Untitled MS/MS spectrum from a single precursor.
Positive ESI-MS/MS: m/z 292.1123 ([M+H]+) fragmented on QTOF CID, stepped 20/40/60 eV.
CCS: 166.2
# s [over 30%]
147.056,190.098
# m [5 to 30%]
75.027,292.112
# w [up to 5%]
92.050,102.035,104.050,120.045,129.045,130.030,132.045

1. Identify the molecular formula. C14H17N3O2S
2. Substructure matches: amide, thioether, benzene ring, pyrimidine
3. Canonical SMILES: CSC(C)C(=O)N(C)Cc1nc2ccccc2c(=O)[nH]1
